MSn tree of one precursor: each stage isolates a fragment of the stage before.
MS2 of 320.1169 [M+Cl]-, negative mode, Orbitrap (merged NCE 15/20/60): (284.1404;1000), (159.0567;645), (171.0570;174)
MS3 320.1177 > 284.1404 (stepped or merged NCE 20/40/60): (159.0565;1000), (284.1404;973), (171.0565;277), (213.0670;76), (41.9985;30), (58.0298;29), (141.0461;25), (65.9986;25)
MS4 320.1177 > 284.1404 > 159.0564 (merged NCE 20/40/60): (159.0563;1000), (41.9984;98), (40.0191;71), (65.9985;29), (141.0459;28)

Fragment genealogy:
C16H19ClN3O2- -(ClH)-> C16H18N3O2- -(C7H11NO)-> C9H7N2O-
{"formula": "C16H19N3O2", "smiles": "CC1CC1NC(=O)CCCc1nc2ccccc2c(=O)[nH]1"}
